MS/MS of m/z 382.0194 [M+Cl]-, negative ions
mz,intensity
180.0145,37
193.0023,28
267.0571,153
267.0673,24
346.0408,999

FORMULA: C16H14ClN3O2S
GROUPS: sulfone, benzene ring, pyrimidine, aryl chloride
SMILES: CS(=O)(=O)c1ccc2ncnc(NCc3ccc(Cl)cc3)c2c1
INSTRUMENT: Bruker timsTOF Pro 2
COLLISION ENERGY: stepped 20/40/60 eV
CCS: 252.9
